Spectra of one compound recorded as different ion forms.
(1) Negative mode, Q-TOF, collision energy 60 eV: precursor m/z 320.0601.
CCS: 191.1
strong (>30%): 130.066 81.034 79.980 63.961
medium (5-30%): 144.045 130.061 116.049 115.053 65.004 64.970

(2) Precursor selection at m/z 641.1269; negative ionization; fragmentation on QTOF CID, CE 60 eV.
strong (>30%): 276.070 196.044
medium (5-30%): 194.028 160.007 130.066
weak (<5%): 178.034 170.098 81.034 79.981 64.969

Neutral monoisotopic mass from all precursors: 321.0674 from 320.0601 as [M-H]-; 321.0671 from 641.1269 as [2M-H]-.
FORMULA: C15H15NO5S
FRAGMENTS: from the [M-H]- precursor, 130.066 C9H8N-, 81.034 C5H5O-, 79.980 H2NO2S-, 64.970 HO2S-, 63.961 O2S-
SMILES: Cc1oc(C(=O)O)cc1S(=O)(=O)NC1CCc2ccccc21
